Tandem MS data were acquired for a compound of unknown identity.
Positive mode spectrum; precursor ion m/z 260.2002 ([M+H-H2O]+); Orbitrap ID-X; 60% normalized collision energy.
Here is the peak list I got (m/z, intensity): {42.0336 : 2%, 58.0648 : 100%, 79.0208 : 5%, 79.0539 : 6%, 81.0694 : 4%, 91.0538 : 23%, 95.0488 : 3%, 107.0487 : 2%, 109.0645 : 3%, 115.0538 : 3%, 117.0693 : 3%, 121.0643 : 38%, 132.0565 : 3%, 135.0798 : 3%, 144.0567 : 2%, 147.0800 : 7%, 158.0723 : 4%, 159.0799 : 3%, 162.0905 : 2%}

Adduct [M+H-H2O]+ -> M = 260.2002 + 17.0033 = 277.2035 Da
Entry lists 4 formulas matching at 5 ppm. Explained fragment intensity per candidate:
C17H27NO2 -2.5 ppm, 98%
C10H24FN7O +3.1 ppm, 52%
Flag: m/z 147.0800 has no C10H24FN7O-derived formula; C17H27NO2 gives C10H11O+.
The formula C17H27NO2 best accounts for the observed fragments, at -2.5 ppm and RDBE 5.
Identify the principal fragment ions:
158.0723 C11H10O+, loss of C6H16N
147.0800 C10H11O+, loss of C7H15N
121.0643 C8H9O+, loss of C9H17N
95.0488 C6H7O+, loss of C11H19N
91.0538 C7H7+, loss of C10H19NO; benzyl/tropylium
81.0694 C6H9+, loss of C11H17NO
79.0539 C6H7+, loss of C11H19NO
58.0648 C3H8N+, loss of C14H18O; dimethyliminium
Substructures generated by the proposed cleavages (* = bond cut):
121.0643 *C(*)c1ccc(OC)cc1
95.0488 *Oc1ccc(*)cc1
81.0694 *C1(*)CCCCC1
58.0648 *CN(C)C
We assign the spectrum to venlafaxine, formula C17H27NO2, SMILES COc1ccc(C(CN(C)C)C2(O)CCCCC2)cc1.
